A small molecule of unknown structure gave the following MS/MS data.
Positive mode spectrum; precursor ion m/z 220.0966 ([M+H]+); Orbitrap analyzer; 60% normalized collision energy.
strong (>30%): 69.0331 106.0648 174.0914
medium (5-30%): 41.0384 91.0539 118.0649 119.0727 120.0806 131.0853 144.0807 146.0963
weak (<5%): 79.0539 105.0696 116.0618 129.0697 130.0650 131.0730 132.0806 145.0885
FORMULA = C12H13NO3
SMILES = O=C(O)Cc1ccc(N2CCCC2=O)cc1
